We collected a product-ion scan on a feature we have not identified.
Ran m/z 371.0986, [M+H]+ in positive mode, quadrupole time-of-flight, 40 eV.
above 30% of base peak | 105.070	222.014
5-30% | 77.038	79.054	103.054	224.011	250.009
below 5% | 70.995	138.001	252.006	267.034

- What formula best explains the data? C20H19ClN2OS
- Inferred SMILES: CC(NC(=O)Cc1csc(Cc2cccc(Cl)c2)n1)c1ccccc1
